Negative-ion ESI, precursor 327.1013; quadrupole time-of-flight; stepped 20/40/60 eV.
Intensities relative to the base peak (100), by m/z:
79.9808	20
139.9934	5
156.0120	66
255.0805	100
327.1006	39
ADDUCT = [M-H]-
FORMULA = C14H20N2O5S
PRECURSOR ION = C14H19N2O5S-
GROUPS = carboxylic acid, amide, sulfonamide, benzene ring
SMILES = CC(C)CN(CCC(=O)O)C(=O)c1ccc(S(N)(=O)=O)cc1
